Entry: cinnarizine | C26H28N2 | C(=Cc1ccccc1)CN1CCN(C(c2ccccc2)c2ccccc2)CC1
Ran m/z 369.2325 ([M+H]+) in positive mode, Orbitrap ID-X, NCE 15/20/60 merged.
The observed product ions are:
```text
mz 152.062; int 18.8
mz 165.070; int 19.2; assignment C13H9+
mz 166.077; int 7.0; assignment C13H10+
mz 167.085; int 100.0; assignment C13H11+
mz 201.139; int 2.8; assignment C13H17N2+
mz 369.232; int 2.3; assignment C26H29N2+
```
